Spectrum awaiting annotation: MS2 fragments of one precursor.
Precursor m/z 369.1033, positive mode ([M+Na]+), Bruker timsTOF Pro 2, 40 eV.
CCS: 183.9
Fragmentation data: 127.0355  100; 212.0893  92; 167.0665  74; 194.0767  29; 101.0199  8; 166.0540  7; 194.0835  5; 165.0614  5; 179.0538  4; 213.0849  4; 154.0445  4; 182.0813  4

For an [M+Na]+ ion, the uncharged species has mass 369.1033 - 22.9892 = 346.1141 Da.
10 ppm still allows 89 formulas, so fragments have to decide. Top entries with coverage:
C13H14N8O4 +0.8 ppm, 100%
C18H16F2N2O3 +3.4 ppm, 100%
C16H13F3N6 -3.8 ppm, 100%
Fragments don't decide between C18H16F2N2O3 and C13H14N8O4 here. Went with C18H16F2N2O3 (+3.4 ppm, RDBE 11).
Proposed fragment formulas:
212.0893 C11H12F2NO+, loss of C7H4NNaO2
194.0767 C11H10F2N+, loss of C7H6NNaO3
167.0665 C10H9F2+, loss of C8H7N2NaO3
127.0355 C7H5F2+, loss of C11H11N2NaO3
Portions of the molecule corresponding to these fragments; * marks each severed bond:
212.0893 *CN1CC(O)CC1c1cc(F)ccc1F
194.0767 *CN1CC(*)CC1c1cc(F)ccc1F
127.0355 *C(*)c1cc(F)ccc1F
The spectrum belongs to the C18H16F2N2O3 compound OC1CC(c2cc(F)ccc2F)N(Cc2cc(-c3ccco3)on2)C1.
